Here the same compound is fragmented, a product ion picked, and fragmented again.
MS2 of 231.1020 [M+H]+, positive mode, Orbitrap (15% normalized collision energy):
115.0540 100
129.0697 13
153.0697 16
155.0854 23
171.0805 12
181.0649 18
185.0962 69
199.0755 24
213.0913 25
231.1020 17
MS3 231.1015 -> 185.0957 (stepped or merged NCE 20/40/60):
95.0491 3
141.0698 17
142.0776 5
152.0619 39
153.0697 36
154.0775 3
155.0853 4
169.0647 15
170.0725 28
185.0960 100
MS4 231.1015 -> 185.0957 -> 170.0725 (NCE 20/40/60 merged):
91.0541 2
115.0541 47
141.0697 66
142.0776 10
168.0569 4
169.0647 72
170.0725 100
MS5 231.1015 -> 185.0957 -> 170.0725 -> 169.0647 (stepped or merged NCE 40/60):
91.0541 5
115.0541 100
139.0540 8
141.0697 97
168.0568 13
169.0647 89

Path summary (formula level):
C14H15O3+ -(CH2O2)-> C13H13O+ -(CH3)-> C12H10O+ -(H)-> C12H9O+
1. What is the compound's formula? C14H14O3
2. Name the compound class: Kavalactones
3. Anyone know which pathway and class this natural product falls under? Shikimates and Phenylpropanoids; Styrylpyrones; Kavalactones and derivatives
4. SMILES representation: COC1=CC(=O)OC(C=Cc2ccccc2)C1
5. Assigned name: Kawain
6. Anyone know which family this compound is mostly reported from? Piperaceae
